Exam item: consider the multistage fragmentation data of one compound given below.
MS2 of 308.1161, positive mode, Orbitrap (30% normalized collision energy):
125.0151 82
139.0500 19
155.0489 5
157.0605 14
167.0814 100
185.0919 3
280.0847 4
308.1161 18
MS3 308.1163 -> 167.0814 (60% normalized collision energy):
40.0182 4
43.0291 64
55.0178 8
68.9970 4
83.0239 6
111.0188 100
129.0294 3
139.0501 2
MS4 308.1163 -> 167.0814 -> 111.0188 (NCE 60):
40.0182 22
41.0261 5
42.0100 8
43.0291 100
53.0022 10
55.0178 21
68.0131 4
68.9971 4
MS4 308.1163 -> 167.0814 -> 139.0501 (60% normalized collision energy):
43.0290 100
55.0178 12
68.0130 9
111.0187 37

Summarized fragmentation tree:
C15H19ClN3O2+ -(C7H8ClN)-> C8H11N2O2+ -(C4H8)-> C4H3N2O2+
C15H19ClN3O2+ -(C7H8ClN)-> C8H11N2O2+ -(C2H4)-> C6H7N2O2+
{"adduct": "[M+H]+", "formula": "C15H18ClN3O2", "smiles": "CCOc1nn(CC)cc1C(=O)NCc1ccc(Cl)cc1"}
